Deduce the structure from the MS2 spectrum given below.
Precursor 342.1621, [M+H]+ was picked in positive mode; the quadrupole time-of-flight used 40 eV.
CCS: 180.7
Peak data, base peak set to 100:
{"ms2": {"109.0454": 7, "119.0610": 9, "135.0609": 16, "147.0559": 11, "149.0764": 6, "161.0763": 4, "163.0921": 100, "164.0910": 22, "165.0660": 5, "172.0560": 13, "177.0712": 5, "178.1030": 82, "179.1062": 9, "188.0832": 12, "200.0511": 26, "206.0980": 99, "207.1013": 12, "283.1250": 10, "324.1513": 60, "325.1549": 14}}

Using [M+H]+, the arithmetic 342.1621 - 1.0073 gives 341.1548 Da for M.
Even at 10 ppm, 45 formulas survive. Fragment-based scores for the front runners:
C16H21F2N3O3 -0.8 ppm, 85%
C10H22F2N7O2P +2.2 ppm, 86%
C19H20FN3O2 +2.5 ppm, 93%
C9H18F3N9O2 +3.7 ppm, 85%
C14H21ClFN7 +5.1 ppm, 77%
Highest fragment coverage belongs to C19H20FN3O2, which deviates by +2.5 ppm and has RDBE 11.
Going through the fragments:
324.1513 C19H19FN3O+, loss of water (H2O)
283.1250 C17H16FN2O+, loss of C2H5NO
206.0980 C12H13FNO+, loss of C7H8N2O
178.1030 C11H13FN+, loss of C8H8N2O2
172.0560 C11H7FN+, loss of C8H14N2O2
163.0921 C11H12F+, loss of C8H9N3O2
149.0764 C10H10F+, loss of C9H11N3O2
135.0609 C9H8F+, loss of C10H13N3O2
109.0454 C7H6F+, loss of C12H15N3O2; fluorobenzyl
The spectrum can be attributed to 5-[2-(3-fluorophenyl)-3-methylpyrrolidine-1-carbonyl]-N-methylpyridine-2-carboxamide, C19H20FN3O2, CNC(=O)c1ccc(C(=O)N2CCC(C)C2c2cccc(F)c2)cn1.
